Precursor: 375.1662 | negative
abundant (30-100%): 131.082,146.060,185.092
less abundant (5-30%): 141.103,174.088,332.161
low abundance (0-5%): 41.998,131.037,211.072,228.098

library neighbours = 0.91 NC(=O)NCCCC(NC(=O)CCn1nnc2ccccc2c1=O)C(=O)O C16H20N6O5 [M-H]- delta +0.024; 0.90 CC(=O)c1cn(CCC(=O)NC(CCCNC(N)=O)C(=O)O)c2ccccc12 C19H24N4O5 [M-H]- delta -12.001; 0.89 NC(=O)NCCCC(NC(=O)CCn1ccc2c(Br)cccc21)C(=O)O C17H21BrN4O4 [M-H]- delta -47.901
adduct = [M-H]-
formula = C18H24N4O5
fragments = 185.092 C8H13N2O3-, 146.060 C9H8NO-, 131.082 C5H11N2O2-
class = Amino acids, peptides, and analogues
smiles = COc1cccc2ccn(CCC(=O)NC(CCCNC(N)=O)C(=O)O)c12
instrument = Orbitrap ID-X
collision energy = NCE 30%
